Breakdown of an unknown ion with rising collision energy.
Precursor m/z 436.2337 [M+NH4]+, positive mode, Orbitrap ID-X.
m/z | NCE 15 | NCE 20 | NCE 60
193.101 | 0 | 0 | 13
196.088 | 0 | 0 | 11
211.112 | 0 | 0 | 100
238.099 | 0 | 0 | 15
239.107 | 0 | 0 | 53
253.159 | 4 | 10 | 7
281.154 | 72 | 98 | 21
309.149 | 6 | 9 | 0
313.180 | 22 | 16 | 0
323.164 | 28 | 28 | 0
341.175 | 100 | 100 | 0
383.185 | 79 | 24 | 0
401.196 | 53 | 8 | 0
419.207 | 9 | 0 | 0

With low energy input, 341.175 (C21H25O4+) is the prominent product ion; with high energy input, 211.112 (C15H15O+) is.
Fragment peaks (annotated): 401.196 C23H29O6+; 383.185 C23H27O5+; 341.175 C21H25O4+; 323.164 C21H23O3+; 313.180 C20H25O3+; 281.154 C19H21O2+; 253.159 C18H21O+; 239.107 C16H15O2+
Molecular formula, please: C23H30O7
Compound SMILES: COC(=O)C1(C)CCC(=O)C2(C)c3c(O)cc(C(C)C)cc3C(O)C(OC(C)=O)C12
